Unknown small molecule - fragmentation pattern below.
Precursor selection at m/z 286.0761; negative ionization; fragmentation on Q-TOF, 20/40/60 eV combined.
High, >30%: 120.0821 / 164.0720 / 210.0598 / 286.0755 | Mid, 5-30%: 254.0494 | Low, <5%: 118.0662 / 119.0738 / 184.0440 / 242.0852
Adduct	[M-H]-
Formula	C12H17NO5S
Smiles	COCCS(=O)(=O)Nc1cc(C)c(C)cc1C(=O)O
Name	2-(2-methoxyethanesulfonamido)-4,5-dimethylbenzoic acid
